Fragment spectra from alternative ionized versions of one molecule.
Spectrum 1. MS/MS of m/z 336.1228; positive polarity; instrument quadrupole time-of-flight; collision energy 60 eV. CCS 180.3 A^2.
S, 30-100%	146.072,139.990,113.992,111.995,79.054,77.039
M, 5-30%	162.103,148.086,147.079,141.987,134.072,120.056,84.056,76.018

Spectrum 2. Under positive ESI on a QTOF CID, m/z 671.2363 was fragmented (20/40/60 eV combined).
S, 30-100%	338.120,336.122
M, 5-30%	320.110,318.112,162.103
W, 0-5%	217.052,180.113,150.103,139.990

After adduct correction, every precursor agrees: 335.1155 from 336.1228 as [M+H]+; 335.1145 from 671.2363 as [2M+H]+.
Based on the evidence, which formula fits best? C15H18ClN5O2
Interpreted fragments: from the [M+H]+ precursor, 146.072 C8H8N3+, 139.990 C6H3ClNO+, 111.995 C5H3ClN+, 79.054 C6H7+, 77.039 C6H5+
Structural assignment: Cn1cnnc1C1CC(O)C(CNC(=O)c2cncc(Cl)c2)C1
